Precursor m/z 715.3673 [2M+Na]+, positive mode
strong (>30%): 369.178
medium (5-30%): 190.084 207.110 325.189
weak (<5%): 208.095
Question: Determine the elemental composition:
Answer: C19H26N2O4
Question: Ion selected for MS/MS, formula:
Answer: C38H52N4NaO8+
Question: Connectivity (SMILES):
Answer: Cc1cc(C)cc(C(NC(=O)CN2CCCCCCC2=O)C(=O)O)c1
Question: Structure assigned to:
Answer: 2-(3,5-dimethylphenyl)-2-[2-(2-oxoazocan-1-yl)acetamido]acetic acid
Question: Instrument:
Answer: Bruker timsTOF Pro 2
Question: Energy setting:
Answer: stepped 20/40/60 eV
Question: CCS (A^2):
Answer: 273.9
